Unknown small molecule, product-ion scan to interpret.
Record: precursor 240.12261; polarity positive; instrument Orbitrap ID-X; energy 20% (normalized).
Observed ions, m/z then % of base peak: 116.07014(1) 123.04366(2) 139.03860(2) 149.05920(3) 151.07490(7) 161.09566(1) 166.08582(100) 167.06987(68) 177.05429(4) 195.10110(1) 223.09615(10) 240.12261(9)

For [M+H]+ the neutral molecule weighs 240.12261 - 1.0073 = 239.1153.
5 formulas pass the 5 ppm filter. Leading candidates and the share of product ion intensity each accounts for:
C10H19F2NOS -0.9 ppm, 43%
C12H17NO4 -1.8 ppm, 98%
C7H18ClN5O2 +1.8 ppm, 3%
C6H18N5O3P +2.5 ppm, 92%
Final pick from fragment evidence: C12H17NO4, at -1.8 ppm, RDBE 5.
Working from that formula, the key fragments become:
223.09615 C12H15O4+, loss of ammonia (H3N)
177.05429 C10H9O3+, loss of C2H9NO
167.06987 C9H11O3+, loss of C3H7NO
166.08582 C9H12NO2+, loss of C3H6O2
151.07490 C9H11O2+, loss of C3H7NO2
Fragment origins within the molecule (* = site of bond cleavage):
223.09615 *C(C)(Cc1ccc(O)c(O)c1)C(=O)OCC
177.05429 *C(=O)C(*)(C)Cc1ccc(O)c(O)c1
166.08582 *C(C)(N)Cc1ccc(O)c(O)c1
151.07490 *C(*)(C)Cc1ccc(O)c(O)c1
Ontology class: Benzene and substituted derivatives / Phenethylamines
The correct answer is Methyldopate, C12H17NO4, SMILES CCOC(=O)C(C)(N)Cc1ccc(O)c(O)c1.
